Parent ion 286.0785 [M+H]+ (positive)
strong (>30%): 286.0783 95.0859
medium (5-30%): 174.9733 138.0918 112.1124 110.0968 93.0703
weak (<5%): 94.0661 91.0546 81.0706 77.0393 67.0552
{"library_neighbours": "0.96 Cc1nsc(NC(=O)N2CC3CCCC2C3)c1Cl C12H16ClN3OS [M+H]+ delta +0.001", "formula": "C12H16ClN3OS", "smiles": "Cc1nsc(NC(=O)N2CC3CCC2CC3)c1Cl", "instrument": "Bruker timsTOF Pro 2", "collision_energy": "stepped 20/40/60 eV"}
